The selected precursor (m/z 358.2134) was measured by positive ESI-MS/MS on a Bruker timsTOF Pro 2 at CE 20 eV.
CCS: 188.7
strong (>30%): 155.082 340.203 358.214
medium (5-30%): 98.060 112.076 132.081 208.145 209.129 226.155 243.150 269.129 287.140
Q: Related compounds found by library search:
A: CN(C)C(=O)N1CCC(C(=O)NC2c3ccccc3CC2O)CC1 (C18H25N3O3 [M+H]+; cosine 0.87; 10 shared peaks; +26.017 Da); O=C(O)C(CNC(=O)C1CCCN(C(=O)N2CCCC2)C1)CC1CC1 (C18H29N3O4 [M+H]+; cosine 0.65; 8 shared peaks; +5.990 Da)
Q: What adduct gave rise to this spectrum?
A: [M+H]+
Q: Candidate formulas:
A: C17H28FN3O4 (-0.7 ppm), C20H27N3O3 (+2.5 ppm), C10H25F2N9O3 (+3.6 ppm), C17H31N3O3S (-7.0 ppm); 41 CHNOPSFCl formulas within 10 ppm
Q: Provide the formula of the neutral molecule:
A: C20H27N3O3
Q: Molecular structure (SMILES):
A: O=C(N1CCCC1)N1CCC(C(=O)NC2c3ccccc3CC2O)CC1
